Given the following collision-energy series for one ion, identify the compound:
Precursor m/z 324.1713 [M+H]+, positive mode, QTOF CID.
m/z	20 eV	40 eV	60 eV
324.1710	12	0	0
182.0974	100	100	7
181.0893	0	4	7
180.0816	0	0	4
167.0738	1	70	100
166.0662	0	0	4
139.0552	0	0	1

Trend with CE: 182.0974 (C13H12N+) dominant early, 167.0738 (C12H9N+) dominant late.
Formula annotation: C19H21N3O2. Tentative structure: Cc1ccc(C(NC(=O)C2CCCC(=O)N2)c2ccccn2)cc1.
